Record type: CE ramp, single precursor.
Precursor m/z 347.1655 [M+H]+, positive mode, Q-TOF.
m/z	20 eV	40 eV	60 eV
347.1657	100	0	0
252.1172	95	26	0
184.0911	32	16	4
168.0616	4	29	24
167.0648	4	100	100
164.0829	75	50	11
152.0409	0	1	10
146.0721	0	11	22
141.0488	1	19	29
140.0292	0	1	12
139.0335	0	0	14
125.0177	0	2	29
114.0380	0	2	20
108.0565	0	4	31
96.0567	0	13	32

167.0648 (C8H11N2S+) becomes the base peak at high energy, while 347.1657 (C16H23N6OS+) holds that role at low energy.
FRAGMENTS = 252.1172 C12H18N3OS+; 184.0911 C8H14N3S+; 167.0648 C8H11N2S+; 164.0829 C8H10N3O+; 146.0721 C8H8N3+; 141.0488 C6H9N2S+; 139.0335 C6H7N2S+; 125.0177 C5H5N2S+
FORMULA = C16H22N6OS
SMILES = Cc1csc(N2CCN(C(=O)CCCNc3ncccn3)CC2)n1
